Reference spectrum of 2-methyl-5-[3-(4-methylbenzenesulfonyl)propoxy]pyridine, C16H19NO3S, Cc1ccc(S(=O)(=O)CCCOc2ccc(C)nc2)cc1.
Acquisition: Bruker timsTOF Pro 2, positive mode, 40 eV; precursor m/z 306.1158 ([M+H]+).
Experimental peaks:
91.0548 100 C7H7+
110.0606 5 C6H8NO+
119.0607 3
139.0217 13 C7H7OS+
155.0165 38 C7H7O2S+
197.0636 15 C10H13O2S+
